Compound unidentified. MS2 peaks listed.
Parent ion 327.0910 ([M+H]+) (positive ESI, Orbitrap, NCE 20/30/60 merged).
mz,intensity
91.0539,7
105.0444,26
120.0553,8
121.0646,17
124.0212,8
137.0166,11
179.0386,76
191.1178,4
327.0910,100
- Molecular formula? C16H14N4O2S
- Predicted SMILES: COc1ccc(CC(=O)Nc2nnc(-c3cccnc3)s2)cc1
- What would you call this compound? EiM08-38386
